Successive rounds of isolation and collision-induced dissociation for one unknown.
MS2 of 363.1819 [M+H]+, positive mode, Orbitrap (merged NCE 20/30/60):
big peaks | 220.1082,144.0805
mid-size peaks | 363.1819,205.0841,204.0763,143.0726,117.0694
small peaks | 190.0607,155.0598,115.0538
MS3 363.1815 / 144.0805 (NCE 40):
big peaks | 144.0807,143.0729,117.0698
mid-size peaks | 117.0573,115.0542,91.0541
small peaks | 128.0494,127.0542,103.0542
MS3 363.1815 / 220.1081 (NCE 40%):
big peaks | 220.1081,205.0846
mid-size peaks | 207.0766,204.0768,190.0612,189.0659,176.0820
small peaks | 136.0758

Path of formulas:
C21H23N4O2+, minus C11H13N3O2 gives C10H10N+
C21H23N4O2+, minus C10H9N gives C11H14N3O2+
FORMULA: C21H22N4O2
CLASS: Indoles and derivatives / Indoles
SMILES: Cc1noc2nc(C(C)C)cc(C(=O)NCCc3c[nH]c4ccccc34)c12
